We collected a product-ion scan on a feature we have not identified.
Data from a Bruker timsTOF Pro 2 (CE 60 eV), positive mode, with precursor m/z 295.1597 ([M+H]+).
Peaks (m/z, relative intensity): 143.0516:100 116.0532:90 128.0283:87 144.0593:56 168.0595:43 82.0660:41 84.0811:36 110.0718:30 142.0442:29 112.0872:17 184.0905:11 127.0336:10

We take [M+H]+, so the intact neutral weighs 295.1597 - 1.0073 = 294.1524 Da.
There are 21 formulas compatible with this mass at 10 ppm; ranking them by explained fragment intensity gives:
C14H22N4OS +3.4 ppm, 100%
C11H23FN4O2S -0.5 ppm, 90%
C11H20F2N4O3 +7.1 ppm, 84%
C12H24FN2O3P +5.3 ppm, 75%
Formula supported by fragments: C14H22N4OS, +3.4 ppm, RDBE 6.
Fragments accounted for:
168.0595 C7H10N3S+, loss of C7H13NO
144.0593 C5H10N3S+, loss of C9H13NO
116.0532 C5H10NS+, loss of C9H13N3O
84.0811 C5H10N+, loss of C9H13N3OS
82.0660 C5H8N+, loss of C9H15N3OS
Structural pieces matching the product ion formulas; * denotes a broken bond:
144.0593 *Sc1nnc(C(C)C)n1*
Conclusion: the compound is CC(C)c1nnc(SC2CCCCNC2=O)n1C1CC1, formula C14H22N4OS.
